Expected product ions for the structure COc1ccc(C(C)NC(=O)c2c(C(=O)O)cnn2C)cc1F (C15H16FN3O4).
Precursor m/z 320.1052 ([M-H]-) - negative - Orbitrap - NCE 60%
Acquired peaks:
m/z 41.9981 intensity 5 ann CNO-, m/z 52.0187 intensity 5 ann C3H2N-, m/z 54.0344 intensity 100 ann C3H4N-, m/z 81.0452 intensity 32 ann C4H5N2-, m/z 110.0169 intensity 3, m/z 123.0447 intensity 3, m/z 136.0198 intensity 11, m/z 164.0148 intensity 7, m/z 246.0673 intensity 6
